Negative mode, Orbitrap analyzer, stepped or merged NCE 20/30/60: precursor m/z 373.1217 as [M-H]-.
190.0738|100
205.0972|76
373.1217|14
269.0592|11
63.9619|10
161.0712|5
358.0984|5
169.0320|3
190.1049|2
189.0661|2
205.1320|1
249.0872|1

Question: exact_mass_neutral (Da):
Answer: 374.1300
Question: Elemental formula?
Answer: C19H22N2O4S
Question: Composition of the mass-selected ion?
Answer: C19H21N2O4S-
Question: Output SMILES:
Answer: COc1ccc(NS(=O)(=O)CCc2ccccc2)cc1N1CCCC1=O
